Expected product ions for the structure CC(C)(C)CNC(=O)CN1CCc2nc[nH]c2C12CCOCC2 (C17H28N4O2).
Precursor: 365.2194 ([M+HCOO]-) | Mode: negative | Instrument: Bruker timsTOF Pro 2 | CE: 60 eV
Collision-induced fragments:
      M/Z         I assignment
=============================
  192.113       100 C10H14N3O-
  160.107         5
  158.182         3
  134.071        22   C7H8N3-
  133.065        41
  132.057        80   C7H6N3-
  117.046        63   C7H5N2-
  107.061        94   C6H7N2-
